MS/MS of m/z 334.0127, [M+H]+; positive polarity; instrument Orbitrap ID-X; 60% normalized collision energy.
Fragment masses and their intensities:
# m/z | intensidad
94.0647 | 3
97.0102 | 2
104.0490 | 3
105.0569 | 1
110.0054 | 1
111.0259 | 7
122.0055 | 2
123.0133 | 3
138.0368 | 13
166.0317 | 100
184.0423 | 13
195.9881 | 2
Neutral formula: C14H11N3OS3. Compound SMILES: c12nc3n(c(=O)c1c(C)c(C)s2)N=C(c1cccs1)CS3.
